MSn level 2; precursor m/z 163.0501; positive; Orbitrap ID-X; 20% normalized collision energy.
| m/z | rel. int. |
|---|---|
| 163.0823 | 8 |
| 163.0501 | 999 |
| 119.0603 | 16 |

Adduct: [M+H]+
Formula: C8H6N2O2
Precursor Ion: C8H7N2O2+
Smiles: O=C(O)c1cccc2nccn12
Name: Imidazo[1,2-a]pyridine-5-carboxylic acid
